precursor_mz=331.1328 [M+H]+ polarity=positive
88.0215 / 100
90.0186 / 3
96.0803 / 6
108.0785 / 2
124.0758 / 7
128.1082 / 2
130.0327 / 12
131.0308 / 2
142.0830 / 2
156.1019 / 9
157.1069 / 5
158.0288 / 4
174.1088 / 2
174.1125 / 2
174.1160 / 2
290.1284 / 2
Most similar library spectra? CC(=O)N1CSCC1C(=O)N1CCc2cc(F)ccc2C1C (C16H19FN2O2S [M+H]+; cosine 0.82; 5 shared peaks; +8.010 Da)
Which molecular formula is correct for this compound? C14H22N2O5S
Predicted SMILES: COCC1(C(=O)O)CCN(C(=O)C2CSCN2C(C)=O)CC1
Instrument: Bruker timsTOF Pro 2
Collision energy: 40 eV
Collision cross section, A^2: 170.8
